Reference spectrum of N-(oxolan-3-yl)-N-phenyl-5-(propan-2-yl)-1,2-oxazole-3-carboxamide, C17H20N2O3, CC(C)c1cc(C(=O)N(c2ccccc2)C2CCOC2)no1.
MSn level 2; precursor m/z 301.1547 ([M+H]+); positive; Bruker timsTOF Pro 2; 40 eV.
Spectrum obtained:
strong (>30%): 120.0449 138.0555
medium (5-30%): 91.0549 92.0500 118.0657 146.0970 156.0664 190.0868 213.1029
weak (<5%): 71.0500 77.0394 144.0813
CCS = 170.4
